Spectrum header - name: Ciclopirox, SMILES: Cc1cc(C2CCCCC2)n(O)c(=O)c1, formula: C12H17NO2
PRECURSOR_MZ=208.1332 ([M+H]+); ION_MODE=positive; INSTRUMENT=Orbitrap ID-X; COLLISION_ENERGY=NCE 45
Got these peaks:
high, above 30% of base peak: 136.0754 [C8H10NO+] 53.0384 [C4H5+] 55.0540 [C4H7+] 94.0648 [C6H8N+] 81.0696 [C6H9+] 208.1331 [C12H18NO2+] 162.0911 [C10H12NO+] 80.0491 [C5H6N+] 123.0676 [C7H9NO+]
mid, 5-30%: 79.0539 82.0648 [C5H8N+] 137.0832 [C8H11NO+] 120.0804 [C8H10N+] 162.1275 [C11H16N+] 105.0695 67.0539 [C5H7+]
